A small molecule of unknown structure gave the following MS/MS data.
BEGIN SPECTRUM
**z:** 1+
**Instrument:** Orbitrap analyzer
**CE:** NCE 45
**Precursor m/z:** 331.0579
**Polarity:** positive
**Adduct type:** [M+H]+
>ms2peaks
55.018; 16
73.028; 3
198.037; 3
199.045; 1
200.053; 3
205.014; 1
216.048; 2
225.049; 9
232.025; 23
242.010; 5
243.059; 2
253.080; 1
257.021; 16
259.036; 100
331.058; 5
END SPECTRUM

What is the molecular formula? C16H14N2O2S2
Annotation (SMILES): Cc1ccc(-c2csc3ncnc(SCCC(=O)O)c23)cc1
Record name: TTP 22
